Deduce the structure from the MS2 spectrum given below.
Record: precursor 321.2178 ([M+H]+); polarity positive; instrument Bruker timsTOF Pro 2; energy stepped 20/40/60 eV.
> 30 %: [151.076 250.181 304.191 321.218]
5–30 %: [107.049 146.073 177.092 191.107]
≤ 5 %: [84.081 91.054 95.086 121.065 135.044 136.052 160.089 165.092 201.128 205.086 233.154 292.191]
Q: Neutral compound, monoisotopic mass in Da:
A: 320.2100
Q: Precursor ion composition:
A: C18H29N2O3+
Q: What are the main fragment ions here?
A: 304.191 C18H26NO3+, 250.181 C15H24NO2+, 177.092 C11H13O2+, 151.076 C9H11O2+, 107.049 C7H7O+
Q: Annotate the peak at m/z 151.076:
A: C9H11O2+
Q: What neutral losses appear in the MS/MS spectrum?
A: H3N (ammonia) to 304.191
Q: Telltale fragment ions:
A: 107.049 = hydroxybenzyl; 91.054 = benzyl/tropylium
Q: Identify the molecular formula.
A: C18H28N2O3
Q: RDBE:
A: 6
Q: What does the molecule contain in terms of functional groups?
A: amide; methoxy; primary amine; benzene ring; piperidine
Q: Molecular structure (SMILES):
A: COc1ccc(CCC2CCCCN2C(=O)CCN)cc1OC
